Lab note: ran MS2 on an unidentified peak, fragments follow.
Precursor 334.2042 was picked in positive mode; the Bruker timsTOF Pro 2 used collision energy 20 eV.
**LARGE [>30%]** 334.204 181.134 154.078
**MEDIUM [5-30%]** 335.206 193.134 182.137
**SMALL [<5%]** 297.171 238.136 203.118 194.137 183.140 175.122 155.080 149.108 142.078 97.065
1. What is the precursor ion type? [M+H]+
2. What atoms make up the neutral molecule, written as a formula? C17H24FN5O
3. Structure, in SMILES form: CCc1ncnc(NCC2CCCOC2c2cnn(CC)c2)c1F
